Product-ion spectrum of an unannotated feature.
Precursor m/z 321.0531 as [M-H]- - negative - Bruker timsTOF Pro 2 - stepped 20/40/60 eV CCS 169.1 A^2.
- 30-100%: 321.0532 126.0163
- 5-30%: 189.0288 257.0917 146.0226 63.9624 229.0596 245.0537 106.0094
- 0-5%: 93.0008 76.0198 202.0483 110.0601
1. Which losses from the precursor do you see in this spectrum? O2S (sulfur dioxide) to 257.0917
2. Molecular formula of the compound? C12H13F3N2O3S
3. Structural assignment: c1cc(C(=O)NC2CCS(=O)(=O)C2C)nc(C(F)(F)F)c1
